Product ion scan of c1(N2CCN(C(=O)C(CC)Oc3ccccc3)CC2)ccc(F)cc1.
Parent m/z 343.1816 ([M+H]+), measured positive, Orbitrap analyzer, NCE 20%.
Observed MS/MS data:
strong (>30%): 343.1812 [C20H24FN2O2+] 221.1449 [C13H18FN2+] 135.0802 [C9H11O+]
medium (5-30%): 249.1398 [C14H18FN2O+] 207.0928 [C11H12FN2O+] 181.1134 [C10H14FN2+] 179.0977 [C10H12FN2+]
weak (<5%): 300.1394 [C18H19FNO2+]
